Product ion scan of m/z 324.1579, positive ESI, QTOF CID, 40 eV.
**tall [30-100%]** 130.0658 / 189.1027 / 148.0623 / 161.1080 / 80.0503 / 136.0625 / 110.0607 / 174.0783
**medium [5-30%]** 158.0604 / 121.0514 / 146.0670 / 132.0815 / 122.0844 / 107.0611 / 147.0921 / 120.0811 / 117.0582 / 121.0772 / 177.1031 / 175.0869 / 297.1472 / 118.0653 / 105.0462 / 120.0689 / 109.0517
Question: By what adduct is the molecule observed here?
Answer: [M+H]+
Question: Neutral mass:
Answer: 323.1495
Question: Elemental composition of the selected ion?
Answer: C16H18N7O+
Question: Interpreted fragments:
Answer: 189.1027 C11H13N2O+, 148.0623 C6H6N5+, 130.0658 C9H8N+
Question: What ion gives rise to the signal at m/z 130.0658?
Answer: C9H8N+
Question: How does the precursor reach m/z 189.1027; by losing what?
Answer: C5H5N5
Question: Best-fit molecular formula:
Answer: C16H17N7O
Question: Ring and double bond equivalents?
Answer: 12
Question: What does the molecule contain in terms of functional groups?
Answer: lactam, aniline nitrogen, pyridine
Question: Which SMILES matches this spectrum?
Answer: CN1C(=O)CC(CNc2nccn3cnnc23)C1c1ccncc1
